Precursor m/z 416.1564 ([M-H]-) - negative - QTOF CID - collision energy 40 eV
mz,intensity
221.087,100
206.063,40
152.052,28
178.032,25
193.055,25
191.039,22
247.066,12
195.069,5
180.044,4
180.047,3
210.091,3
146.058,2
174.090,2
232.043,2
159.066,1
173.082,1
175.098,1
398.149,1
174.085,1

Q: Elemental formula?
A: C20H24FN5O2S
Q: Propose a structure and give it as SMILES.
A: COc1ccc(C(C)NC(=O)CCc2c(C)nc3nc(SC)nn3c2C)cc1F
